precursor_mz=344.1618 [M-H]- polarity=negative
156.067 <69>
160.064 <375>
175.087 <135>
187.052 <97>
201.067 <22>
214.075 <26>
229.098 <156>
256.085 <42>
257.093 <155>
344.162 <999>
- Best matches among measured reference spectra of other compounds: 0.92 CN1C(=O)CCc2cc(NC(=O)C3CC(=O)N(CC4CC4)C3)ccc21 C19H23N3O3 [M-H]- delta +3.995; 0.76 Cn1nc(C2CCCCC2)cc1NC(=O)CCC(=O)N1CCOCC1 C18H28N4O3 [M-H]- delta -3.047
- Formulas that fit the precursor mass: C18H23N3O4 (+0.6 ppm), C16H28NO5P (-4.2 ppm), C10H24FN5O7 (+9.0 ppm); 48 CHNOPSFCl formulas within 10 ppm
- Composition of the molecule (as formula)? C18H23N3O4
- What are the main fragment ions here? 257.093 C14H13N2O3-; 229.098 C13H13N2O2-; 187.052 C10H7N2O2-; 175.087 C10H11N2O-; 160.064 C9H8N2O-; 156.067 C7H10NO3-
- What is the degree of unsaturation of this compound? 9
- Which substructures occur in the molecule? amide, lactam, methoxy, benzene ring
- Report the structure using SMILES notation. C(=O)(Nc1ccc2c(c1)CCC(=O)N2C)C1CC(=O)N(CCOC)C1
- Assigned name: 1-(2-methoxyethyl)-N-(1-methyl-2-oxo-1,2,3,4-tetrahydroquinolin-6-yl)-5-oxopyrrolidine-3-carboxamide
- Instrument: Bruker timsTOF Pro 2
- Collision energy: 20/40/60 eV combined
- Collision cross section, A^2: 193.9
